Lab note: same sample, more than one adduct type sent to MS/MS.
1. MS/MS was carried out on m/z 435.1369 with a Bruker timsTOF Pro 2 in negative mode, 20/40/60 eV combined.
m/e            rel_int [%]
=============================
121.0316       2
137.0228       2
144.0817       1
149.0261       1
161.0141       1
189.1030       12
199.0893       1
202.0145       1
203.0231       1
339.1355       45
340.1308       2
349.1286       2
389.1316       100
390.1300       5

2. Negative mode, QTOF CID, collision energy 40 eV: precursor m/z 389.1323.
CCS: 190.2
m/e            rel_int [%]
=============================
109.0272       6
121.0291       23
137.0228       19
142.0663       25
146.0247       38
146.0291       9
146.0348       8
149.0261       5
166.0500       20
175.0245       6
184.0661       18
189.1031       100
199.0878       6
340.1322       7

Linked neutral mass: 390.1387 from 435.1369 as [M+HCOO]-, 390.1396 from 389.1323 as [M-H]-
- Top-ranked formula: C20H20F2N2O4
- Product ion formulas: from the [M-H]- precursor, 189.1031 C11H13N2O-, 166.0500 C8H8NO3-, 146.0247 C8H4NO2-, 142.0663 C10H8N-, 121.0291 C7H5O2-
- Assigned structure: C1(N(C)C(=O)NCc2cc3c(cc2OC(F)F)OCO3)CCc2ccccc21
